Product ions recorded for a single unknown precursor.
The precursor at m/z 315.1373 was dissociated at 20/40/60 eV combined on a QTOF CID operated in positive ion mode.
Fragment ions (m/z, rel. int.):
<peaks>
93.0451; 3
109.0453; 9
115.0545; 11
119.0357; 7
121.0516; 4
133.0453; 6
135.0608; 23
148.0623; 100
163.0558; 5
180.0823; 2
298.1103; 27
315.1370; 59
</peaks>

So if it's [M+H]+, the molecule itself is 315.1373 - 1.0073 = 314.1300 Da.
Taking C15H15FN6O from the 48 candidates at 10 ppm (+2.8 ppm error, RDBE 11).
Fragments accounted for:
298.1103 C15H13FN5O+, loss of ammonia (H3N)
163.0558 C10H8FO+, loss of C5H8N6
148.0623 C6H6N5+, loss of C9H10FNO
135.0608 C9H8F+, loss of C6H8N6O
133.0453 C9H6F+, loss of C6H10N6O
119.0357 C5H3N4+, loss of C10H13FN2O
115.0545 C9H7+, loss of C6H9FN6O
109.0453 C7H6F+, loss of C8H10N6O; fluorobenzyl
These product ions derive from NC(=O)C(CNc1ncnc2[nH]ncc12)Cc1ccc(F)cc1, molecular formula C15H15FN6O.
